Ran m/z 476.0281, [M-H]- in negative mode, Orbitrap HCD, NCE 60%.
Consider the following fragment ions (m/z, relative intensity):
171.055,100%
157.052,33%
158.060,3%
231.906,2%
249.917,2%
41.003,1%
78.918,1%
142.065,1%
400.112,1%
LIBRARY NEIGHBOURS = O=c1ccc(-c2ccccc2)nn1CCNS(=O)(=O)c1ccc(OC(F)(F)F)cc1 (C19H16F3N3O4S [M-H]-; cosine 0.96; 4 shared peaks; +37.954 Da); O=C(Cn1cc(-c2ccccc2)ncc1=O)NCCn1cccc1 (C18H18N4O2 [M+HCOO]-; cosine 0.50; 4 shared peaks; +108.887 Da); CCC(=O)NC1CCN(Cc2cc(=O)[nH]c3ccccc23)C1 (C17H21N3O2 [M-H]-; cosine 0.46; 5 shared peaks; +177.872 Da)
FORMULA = C20H20BrN3O4S
GROUPS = sulfonamide; benzene ring; aryl bromide
SMILES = CCOc1ccc(Br)cc1S(=O)(=O)NCCn1nc(-c2ccccc2)ccc1=O
